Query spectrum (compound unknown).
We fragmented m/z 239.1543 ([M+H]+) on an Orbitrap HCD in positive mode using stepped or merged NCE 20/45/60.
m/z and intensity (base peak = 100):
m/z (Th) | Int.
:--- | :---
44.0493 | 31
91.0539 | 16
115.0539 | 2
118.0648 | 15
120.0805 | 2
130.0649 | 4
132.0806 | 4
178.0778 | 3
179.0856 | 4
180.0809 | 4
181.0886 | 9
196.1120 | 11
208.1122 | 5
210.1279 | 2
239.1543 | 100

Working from [M+H]+: M = 239.1543 - 1.0073 = 238.1470 Da.
Mass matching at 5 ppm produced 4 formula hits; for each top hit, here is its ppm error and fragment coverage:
C16H18N2 +0.1 ppm, 100%
C6H16F2N8 +1.8 ppm, 100%
C13H19FN2O -4.7 ppm, 61%
Coverage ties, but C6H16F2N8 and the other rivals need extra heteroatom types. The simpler C16H18N2 is right (+0.1 ppm; RDBE 9).
Here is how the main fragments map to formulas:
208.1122 C15H14N+, loss of methylamine (CH5N)
196.1120 C14H14N+, loss of C2H5N
181.0886 C13H11N+, loss of C3H8N
130.0649 C9H8N+, loss of C7H11N
118.0648 C8H8N+, loss of C8H11N
91.0539 C7H7+, loss of C9H12N2; benzyl/tropylium
44.0493 C2H6N+, loss of C14H13N
What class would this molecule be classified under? Organoheterocyclic compounds > Tetrahydroisoquinolines > 4-phenyltetrahydroisoquinolines
Thus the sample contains Nomifensine (C16H18N2), drawn as CN1Cc2c(N)cccc2C(c2ccccc2)C1.
Stereochemical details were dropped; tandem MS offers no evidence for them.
